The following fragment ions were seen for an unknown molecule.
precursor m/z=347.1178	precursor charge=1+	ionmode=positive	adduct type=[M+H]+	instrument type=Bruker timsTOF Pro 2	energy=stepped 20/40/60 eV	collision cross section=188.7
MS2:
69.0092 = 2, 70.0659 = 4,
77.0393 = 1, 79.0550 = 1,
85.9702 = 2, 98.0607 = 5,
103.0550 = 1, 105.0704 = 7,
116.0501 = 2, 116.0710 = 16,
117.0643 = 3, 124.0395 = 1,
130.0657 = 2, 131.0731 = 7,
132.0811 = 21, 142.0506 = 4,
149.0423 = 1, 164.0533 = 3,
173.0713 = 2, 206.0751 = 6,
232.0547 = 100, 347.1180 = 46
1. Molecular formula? C16H18N4O3S
2. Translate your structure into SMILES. Cc1cc(C)cc(-c2nnc(NC(=O)N3CCC(C(=O)O)C3)s2)c1
